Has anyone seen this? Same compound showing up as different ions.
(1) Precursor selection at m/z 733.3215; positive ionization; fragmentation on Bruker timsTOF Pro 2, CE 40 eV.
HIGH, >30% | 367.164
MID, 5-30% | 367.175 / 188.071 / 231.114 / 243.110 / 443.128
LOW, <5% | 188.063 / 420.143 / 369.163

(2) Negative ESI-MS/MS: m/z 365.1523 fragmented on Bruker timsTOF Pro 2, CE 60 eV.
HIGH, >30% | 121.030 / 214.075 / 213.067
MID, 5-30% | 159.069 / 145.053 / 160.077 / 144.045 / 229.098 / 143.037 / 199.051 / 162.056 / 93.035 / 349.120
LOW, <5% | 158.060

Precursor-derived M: 366.1571 from 733.3215 as [2M+H]+, 366.1596 from 365.1523 as [M-H]-.
Predicted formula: C21H22N2O4. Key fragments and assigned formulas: from the [M-H]- precursor, 214.075 C12H10N2O2-, 213.067 C12H9N2O2-, 159.069 C10H9NO-, 145.053 C9H7NO-, 121.030 C7H5O2-. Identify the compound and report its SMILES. COc1ccc2c(c1)OCCN(C(=O)c1ccc3c(c1)NC(=O)C3(C)C)C2. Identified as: 6-(8-methoxy-2,3,4,5-tetrahydro-1,4-benzoxazepine-4-carbonyl)-3,3-dimethyl-2,3-dihydro-1H-indol-2-one.
